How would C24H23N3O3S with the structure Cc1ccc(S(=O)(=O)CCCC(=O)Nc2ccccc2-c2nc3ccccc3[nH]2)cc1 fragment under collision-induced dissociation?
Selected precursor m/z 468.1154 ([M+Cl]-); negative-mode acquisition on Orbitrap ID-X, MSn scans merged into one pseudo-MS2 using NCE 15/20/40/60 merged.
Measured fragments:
(432.139,0.266) | (340.116,0.052) | (332.150,0.092) | (208.088,1.000) | (191.061,0.056) | (155.017,0.471) | (150.055,0.102) | (119.014,0.030) | (91.055,0.065) | (63.962,0.119) | (44.998,0.041)
